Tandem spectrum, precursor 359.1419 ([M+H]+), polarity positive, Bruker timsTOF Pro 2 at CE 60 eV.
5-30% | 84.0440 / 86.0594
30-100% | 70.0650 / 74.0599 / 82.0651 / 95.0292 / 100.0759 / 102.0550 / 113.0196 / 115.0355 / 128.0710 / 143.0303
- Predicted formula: C16H20F2N2O5
- Structure, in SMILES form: C1(CN(C)CC(=O)O)CN(C(=O)COc2ccc(F)cc2F)CCO1
- So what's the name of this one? 2-[({4-[2-(2,4-difluorophenoxy)acetyl]morpholin-2-yl}methyl)(methyl)amino]acetic acid
